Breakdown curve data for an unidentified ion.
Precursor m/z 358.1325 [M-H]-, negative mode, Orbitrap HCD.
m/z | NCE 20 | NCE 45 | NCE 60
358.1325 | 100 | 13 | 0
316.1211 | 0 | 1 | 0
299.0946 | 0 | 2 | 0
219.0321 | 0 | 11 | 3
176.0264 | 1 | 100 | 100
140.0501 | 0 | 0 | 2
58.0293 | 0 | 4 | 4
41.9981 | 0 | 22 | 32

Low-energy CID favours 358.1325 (C19H21ClN3O2-), whereas high-energy CID favours 176.0264 (C10H7ClN-).
Fragments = 219.0321 C11H8ClN2O-; 176.0264 C10H7ClN-; 41.9981 CNO-
Formula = C19H22ClN3O2
Smiles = CC(=O)NC1CCC(NC(=O)c2cc(-c3ccc(Cl)cc3)c[nH]2)CC1
